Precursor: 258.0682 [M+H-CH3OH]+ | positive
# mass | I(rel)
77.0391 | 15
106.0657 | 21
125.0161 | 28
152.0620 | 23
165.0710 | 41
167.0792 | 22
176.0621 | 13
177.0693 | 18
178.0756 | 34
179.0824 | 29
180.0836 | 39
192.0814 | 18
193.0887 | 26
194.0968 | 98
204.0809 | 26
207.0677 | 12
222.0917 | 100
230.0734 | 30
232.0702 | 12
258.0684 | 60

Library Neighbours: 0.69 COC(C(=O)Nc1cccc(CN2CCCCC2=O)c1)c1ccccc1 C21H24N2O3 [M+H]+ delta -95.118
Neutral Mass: 289.0870
Formula: C16H16ClNO2
Fragments: 230.0734 C14H13ClN+, 222.0917 C15H12NO+, 204.0809 C15H10N+, 194.0968 C14H12N+, 125.0161 C7H6Cl+
Smiles: COCc1cccc(NC(=O)Cc2ccccc2Cl)c1
Instrument: Bruker timsTOF Pro 2
Collision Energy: stepped 20/40/60 eV
Ccs: 163.4
